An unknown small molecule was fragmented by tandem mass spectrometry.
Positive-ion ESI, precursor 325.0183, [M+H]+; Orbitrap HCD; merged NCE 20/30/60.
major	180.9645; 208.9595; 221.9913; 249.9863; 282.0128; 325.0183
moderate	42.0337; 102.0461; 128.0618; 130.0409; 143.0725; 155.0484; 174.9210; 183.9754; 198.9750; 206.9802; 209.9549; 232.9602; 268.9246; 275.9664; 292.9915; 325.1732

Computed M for [M+H]+: 325.0183 - 1.0073 = 324.0110
Elemental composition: C13H13BrN2O3, +0.2 ppm, RDBE 8.
Product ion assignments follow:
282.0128 C12H13BrNO2+, loss of isocyanic acid (CHNO)
275.9664 C12H7BrNO2+, loss of CH7NO
249.9863 C11H9BrNO+, loss of C2H5NO2
232.9602 C11H6BrO+, loss of C2H8N2O2
221.9913 C10H9BrN+, loss of C3H5NO3
209.9549 C8H5BrNO+, loss of C5H9NO2
183.9754 C7H7BrN+, loss of C6H7NO3
Fragments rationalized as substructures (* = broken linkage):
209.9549 *C(=O)NC(*)c1ccc(Br)cc1
183.9754 *NC(*)c1ccc(Br)cc1
Based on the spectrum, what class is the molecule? Pyrimidines and pyrimidine derivatives
Structure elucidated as COC(=O)C1=C(C)NC(=O)NC1c1ccc(Br)cc1; its formula is C13H13BrN2O3.
